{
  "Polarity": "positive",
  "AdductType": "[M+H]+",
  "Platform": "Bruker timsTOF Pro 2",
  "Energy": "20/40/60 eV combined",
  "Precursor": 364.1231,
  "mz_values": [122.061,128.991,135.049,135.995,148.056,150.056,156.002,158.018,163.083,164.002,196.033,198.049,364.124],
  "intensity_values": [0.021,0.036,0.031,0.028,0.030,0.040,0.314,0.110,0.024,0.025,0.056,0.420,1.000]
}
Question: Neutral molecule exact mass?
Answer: 363.1150
Question: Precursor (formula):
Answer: C18H20ClFN3O2+
Question: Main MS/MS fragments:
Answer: 198.049 C10H10ClFN+; 196.033 C10H8ClFN+; 158.018 C7H6ClFN+; 156.002 C7H4ClFN+; 150.056 C8H8NO2+
Question: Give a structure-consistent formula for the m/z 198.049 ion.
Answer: C10H10ClFN+
Question: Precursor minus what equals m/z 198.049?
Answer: C8H10N2O2
Question: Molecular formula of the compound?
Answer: C18H19ClFN3O2
Question: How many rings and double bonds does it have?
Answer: 10
Question: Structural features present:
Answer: amide, aniline nitrogen, benzene ring, pyrrolidine, aryl fluoride, aryl chloride
Question: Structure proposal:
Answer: O=C(NC1CCN(c2ccc(Cl)cc2F)C1)c1onc2c1CCCC2
